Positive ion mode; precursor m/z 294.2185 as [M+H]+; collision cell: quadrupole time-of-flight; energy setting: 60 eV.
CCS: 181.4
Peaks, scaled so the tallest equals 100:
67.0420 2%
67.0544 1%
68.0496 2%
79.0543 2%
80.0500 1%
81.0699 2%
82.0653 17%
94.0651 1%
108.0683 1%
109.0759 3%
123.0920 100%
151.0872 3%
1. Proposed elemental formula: C16H27N3O2
2. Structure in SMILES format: n1(C)nc(C)c(CC(=O)NC2CC(C)(C)OC2(C)C)c1C
3. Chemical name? N-(2,2,5,5-tetramethyloxolan-3-yl)-2-(1,3,5-trimethyl-1H-pyrazol-4-yl)acetamide
